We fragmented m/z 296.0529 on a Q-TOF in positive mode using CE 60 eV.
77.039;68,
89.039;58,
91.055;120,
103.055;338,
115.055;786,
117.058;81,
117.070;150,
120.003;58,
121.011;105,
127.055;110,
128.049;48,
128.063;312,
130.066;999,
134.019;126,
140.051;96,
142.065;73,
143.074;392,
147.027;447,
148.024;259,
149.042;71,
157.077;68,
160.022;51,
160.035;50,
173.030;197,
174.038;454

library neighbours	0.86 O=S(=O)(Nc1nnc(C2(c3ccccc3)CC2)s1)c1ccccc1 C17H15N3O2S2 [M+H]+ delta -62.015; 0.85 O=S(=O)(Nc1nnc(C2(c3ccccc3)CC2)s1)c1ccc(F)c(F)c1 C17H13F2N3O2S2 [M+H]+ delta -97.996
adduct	[M+H]+
neutral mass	295.0449
formula	C12H13N3O2S2
diagnostic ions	77.039 = phenyl
smiles	CS(=O)(=O)Nc1nnc(C2(c3ccccc3)CC2)s1
